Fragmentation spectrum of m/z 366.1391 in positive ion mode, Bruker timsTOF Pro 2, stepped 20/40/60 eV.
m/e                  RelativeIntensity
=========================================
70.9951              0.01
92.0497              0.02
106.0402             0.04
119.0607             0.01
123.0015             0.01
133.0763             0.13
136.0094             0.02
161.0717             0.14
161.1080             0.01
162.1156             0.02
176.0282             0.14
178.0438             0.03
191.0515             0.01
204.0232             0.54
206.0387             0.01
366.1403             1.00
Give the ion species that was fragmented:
[M+H]+
What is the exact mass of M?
365.1310
Possible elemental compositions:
C19H19N5OS (+2.2 ppm), C9H23ClF2N7O2P (+3.0 ppm), C8H19ClF3N9O2 (+4.4 ppm), C15H19N5O6 (-4.7 ppm); 89 CHNOPSFCl formulas within 10 ppm
Provide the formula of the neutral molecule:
C19H19N5OS
Can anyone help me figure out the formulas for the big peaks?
204.0232 C9H6N3OS+, 176.0282 C8H6N3S+, 161.0717 C9H9N2O+
What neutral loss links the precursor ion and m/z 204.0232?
C10H14N2
Q: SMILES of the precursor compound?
C(=O)(c1sc(-c2ncccn2)nc1C)N1CCCN(C)c2ccccc21
